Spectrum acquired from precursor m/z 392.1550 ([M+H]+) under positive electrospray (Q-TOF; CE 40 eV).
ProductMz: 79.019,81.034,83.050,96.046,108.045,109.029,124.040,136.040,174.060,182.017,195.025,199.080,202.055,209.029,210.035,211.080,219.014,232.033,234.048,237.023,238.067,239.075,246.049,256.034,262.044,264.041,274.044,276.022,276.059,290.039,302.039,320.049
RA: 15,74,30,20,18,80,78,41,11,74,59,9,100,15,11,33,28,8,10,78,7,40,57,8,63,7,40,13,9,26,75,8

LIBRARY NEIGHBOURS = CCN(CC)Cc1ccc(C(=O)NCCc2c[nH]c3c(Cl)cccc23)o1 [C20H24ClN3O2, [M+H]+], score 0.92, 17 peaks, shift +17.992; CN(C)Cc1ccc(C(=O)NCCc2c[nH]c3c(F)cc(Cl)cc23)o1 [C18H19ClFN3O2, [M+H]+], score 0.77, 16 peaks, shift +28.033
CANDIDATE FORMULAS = C20H23ClFN3O2 (+3.7 ppm), C10H21ClF3N9O2 (+4.7 ppm), C20H25NO5S (+6.1 ppm), C13H19F6N5O2 (+8.8 ppm); 111 CHNOPSFCl formulas within 10 ppm
FORMULA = C20H23ClFN3O2
FRAGMENTS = 302.039 C16H10ClFNO2+; 237.023 C11H7ClFN2O+; 182.017 C9H6ClFN+; 124.040 C6H6NO2+; 109.029 C6H5O2+
SMILES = CCN(CC)Cc1ccc(C(=O)NCCc2c[nH]c3cc(F)c(Cl)cc23)o1
